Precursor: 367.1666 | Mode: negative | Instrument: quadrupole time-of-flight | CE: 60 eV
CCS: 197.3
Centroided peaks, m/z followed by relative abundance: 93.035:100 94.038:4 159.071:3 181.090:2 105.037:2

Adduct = [M-H]-
Formula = C21H24N2O4
Precursor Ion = C21H23N2O4-
Smiles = CC(Oc1ccccc1)C(=O)Nc1ccc(CC(=O)N2CCOCC2)cc1
